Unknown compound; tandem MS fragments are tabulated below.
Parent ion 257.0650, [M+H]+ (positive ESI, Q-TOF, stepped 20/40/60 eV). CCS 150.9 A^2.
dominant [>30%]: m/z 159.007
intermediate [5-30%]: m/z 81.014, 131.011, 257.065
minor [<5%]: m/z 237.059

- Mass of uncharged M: 256.0572
- Looking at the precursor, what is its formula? C10H8F3N4O+
- Elemental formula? C10H7F3N4O
- Calculate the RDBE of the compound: 8
- Name: 2,3,6-trifluoro-N-(5-methyl-1H-1,2,4-triazol-3-yl)benzamide
- SMILES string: Fc1ccc(F)c(F)c1C(=O)Nc1n[nH]c(C)n1
